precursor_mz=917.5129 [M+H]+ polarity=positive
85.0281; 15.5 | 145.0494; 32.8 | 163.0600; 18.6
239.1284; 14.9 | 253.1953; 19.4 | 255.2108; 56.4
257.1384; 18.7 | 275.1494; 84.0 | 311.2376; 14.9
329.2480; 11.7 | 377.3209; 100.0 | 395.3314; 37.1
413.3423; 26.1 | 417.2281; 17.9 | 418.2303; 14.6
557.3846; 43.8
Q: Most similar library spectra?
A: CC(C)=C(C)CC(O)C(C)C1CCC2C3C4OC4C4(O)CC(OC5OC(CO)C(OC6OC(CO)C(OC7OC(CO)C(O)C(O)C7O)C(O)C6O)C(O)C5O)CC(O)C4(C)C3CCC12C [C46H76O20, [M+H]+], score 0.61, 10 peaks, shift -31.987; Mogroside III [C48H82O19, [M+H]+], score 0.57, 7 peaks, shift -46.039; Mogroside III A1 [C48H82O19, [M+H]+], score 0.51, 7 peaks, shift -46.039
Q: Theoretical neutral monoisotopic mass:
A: 916.5032
Q: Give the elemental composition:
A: C46H76O18
Q: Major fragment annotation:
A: 557.3846 C34H53O6+, 275.1494 C13H23O6+, 257.1384 C13H21O5+, 163.0600 C6H11O5+, 145.0494 C6H9O4+
Q: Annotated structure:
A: CC(C)=C(C)CC(OC1OC(CO)C(O)C(O)C1O)C(C)C1CCC2C3CC=C4CC(OC5OC(COC6OC(CO)C(O)C(O)C6O)C(O)C(O)C5O)CC(O)C4(C)C3CCC12C
Q: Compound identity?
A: challenge-130
Q: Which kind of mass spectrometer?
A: Orbitrap ID-X
Q: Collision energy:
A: 20% (normalized)
